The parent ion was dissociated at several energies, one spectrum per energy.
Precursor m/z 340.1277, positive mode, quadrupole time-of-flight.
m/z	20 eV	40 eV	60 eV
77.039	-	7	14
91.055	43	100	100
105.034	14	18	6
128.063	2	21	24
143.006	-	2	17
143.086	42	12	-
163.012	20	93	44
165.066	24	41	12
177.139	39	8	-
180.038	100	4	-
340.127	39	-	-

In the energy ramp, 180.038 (C5H5F3N3O+) starts as the base peak and 91.055 (C7H7+) ends as it.
- Determine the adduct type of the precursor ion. [M+H]+
- What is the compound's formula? C16H16F3N3O2
- Which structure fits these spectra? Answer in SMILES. O=C(NC1CC(CO)(c2ccccc2)C1)c1nc[nH]c1C(F)(F)F
- Identity: N-[(1r,3r)-3-(hydroxymethyl)-3-phenylcyclobutyl]-5-(trifluoromethyl)-1H-imidazole-4-carboxamide
